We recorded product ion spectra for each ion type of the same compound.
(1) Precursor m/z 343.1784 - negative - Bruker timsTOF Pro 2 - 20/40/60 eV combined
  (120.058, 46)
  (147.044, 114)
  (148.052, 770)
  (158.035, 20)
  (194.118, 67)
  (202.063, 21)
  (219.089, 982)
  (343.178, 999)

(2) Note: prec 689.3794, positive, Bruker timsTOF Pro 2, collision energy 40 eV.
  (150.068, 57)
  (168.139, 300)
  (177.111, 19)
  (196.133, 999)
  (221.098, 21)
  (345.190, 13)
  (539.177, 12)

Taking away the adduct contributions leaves 344.1857 from 343.1784 as [M-H]-, 344.1861 from 689.3794 as [2M+H]+.
1. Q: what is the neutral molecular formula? C18H24N4O3
2. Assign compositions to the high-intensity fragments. from the [2M+H]+ precursor, 196.133 C11H18NO2+; 168.139 C10H18NO+; 150.068 C7H8N3O+
3. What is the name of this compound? 2-(2-cyclohexylacetamido)-N-(2-oxo-2,3-dihydro-1H-1,3-benzodiazol-5-yl)propanamide
4. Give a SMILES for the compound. c1cc(NC(=O)C(C)NC(=O)CC2CCCCC2)cc2[nH]c(=O)[nH]c12
